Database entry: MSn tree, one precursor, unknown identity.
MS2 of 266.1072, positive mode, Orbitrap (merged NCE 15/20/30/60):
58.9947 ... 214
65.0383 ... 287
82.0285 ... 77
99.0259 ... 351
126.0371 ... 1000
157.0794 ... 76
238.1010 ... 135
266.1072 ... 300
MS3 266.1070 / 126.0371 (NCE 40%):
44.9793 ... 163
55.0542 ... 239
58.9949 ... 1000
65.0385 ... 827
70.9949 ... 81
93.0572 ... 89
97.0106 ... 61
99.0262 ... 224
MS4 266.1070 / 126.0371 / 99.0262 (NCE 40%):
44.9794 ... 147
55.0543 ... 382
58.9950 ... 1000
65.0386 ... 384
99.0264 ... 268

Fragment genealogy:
C11H16N5OS+, minus C5H8N4O gives C6H8NS+, minus CHN gives C5H7S+
Adduct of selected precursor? [M+H]+. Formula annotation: C11H15N5OS. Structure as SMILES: CCc1cnc(CN(C)C(=O)c2cnnn2C)s1.
